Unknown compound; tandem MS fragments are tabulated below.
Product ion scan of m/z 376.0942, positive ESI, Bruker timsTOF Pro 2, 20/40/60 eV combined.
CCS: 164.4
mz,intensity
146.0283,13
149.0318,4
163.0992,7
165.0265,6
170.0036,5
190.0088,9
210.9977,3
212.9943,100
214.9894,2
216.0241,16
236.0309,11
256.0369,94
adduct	[M+H]+
formula	C15H16F3N3O3S
smiles	Cn1cc(S(=O)(=O)N2CCOCC2c2ccccc2)c(C(F)(F)F)n1
